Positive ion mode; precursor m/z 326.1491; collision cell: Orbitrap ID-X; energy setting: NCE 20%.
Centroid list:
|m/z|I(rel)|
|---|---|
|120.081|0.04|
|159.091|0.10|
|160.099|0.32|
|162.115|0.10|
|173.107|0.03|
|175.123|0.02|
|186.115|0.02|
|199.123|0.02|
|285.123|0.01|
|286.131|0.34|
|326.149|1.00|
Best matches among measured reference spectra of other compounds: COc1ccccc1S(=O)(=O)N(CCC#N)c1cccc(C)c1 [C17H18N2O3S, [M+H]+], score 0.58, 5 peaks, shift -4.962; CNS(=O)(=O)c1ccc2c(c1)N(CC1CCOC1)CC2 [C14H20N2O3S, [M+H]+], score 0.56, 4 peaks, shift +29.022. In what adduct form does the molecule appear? [M+H]+. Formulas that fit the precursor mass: C13H20ClN7O (+0.1 ppm), C13H19F4N3O2 (+1.5 ppm), C10H20F5N3O3 (-2.0 ppm), C18H19N3O3 (-2.5 ppm); 20 CHNOPSFCl formulas within 5 ppm. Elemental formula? C18H19N3O3. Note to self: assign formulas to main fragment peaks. 286.131 C16H18N2O3+; 162.115 C10H14N2+; 160.099 C10H12N2+. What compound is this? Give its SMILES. N#CCOc1coc(CN2CCN(c3ccccc3)CC2)cc1=O.
